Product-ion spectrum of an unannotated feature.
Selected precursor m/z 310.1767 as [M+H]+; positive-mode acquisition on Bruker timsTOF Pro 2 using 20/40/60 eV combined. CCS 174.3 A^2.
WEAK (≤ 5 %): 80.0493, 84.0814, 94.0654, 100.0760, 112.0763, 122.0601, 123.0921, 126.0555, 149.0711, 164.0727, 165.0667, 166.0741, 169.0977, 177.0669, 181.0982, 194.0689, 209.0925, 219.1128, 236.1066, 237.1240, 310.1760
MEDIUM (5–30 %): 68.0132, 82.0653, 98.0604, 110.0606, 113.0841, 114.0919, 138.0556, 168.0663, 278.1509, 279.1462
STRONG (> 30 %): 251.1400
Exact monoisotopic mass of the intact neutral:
309.1689
Assignment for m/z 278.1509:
C14H20N3O3+
Empirical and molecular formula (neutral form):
C15H23N3O4
Inferred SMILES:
CNC(=O)C1(COC)CCCN1C(=O)c1cc(C(C)C)no1
